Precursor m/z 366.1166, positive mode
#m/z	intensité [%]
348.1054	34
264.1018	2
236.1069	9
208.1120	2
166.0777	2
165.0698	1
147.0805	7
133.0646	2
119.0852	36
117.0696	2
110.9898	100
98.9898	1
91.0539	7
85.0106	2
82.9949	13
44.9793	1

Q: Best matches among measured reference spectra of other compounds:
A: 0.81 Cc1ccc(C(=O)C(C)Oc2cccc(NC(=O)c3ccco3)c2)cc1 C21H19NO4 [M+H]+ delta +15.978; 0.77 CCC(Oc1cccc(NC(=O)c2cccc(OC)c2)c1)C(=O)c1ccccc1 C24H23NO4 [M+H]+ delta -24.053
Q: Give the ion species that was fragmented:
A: [M+H]+
Q: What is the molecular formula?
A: C21H19NO3S
Q: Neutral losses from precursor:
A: H2O (water) to 348.1054
Q: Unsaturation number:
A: 13
Q: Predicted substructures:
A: amide; ketone; benzene ring; thiophene
Q: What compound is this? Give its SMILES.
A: c1c(C(=O)COc2cccc(NC(=O)c3cccs3)c2)ccc(C)c1C
Q: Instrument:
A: Orbitrap ID-X, MSn scans merged into one pseudo-MS2
Q: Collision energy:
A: NCE 15/20/40/60 merged
